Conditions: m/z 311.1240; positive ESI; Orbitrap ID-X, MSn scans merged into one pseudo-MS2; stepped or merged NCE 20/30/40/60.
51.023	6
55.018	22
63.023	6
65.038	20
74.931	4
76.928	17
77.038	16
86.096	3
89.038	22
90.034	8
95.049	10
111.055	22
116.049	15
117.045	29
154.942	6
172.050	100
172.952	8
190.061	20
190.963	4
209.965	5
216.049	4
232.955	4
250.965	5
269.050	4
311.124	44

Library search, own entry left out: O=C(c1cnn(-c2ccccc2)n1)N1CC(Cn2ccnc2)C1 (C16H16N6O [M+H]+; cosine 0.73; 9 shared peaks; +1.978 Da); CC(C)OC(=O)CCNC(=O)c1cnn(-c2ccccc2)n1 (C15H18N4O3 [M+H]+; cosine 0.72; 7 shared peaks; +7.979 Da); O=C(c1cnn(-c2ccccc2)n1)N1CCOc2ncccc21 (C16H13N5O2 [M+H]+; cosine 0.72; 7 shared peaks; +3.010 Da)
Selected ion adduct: [M+H]+
Neutral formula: C15H14N6O2
Which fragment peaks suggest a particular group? 77.038 = phenyl
Annotation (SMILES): Cc1noc(C2CN(C(=O)c3cnn(-c4ccccc4)n3)C2)n1
